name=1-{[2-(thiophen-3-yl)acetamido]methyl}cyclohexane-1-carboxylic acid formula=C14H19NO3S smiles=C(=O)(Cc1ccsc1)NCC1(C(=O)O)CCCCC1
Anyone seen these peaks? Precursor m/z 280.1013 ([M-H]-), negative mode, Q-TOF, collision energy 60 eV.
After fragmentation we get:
strong (>30%): 156.096 156.103 [C8H14NO2-]
medium (5-30%): 97.010 136.020 156.982
